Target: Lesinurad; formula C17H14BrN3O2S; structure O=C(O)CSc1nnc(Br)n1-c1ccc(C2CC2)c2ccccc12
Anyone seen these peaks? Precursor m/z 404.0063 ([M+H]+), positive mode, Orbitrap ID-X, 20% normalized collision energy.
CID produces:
masses = np.array([279.0819, 358.0002, 385.9958, 404.0066])
heights = np.array([0.06, 0.02, 0.28, 1.00])
assignment = ["C16H13N3S+", "C16H13BrN3S+", "C17H13BrN3OS+", "C17H15BrN3O2S+"]
